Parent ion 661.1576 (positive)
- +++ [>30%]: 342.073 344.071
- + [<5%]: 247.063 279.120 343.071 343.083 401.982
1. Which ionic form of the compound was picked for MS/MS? [2M+Na]+
2. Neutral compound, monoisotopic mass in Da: 319.0836
3. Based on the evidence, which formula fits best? C14H14ClN5O2
4. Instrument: Bruker timsTOF Pro 2
5. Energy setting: 40 eV
6. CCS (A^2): 240.6
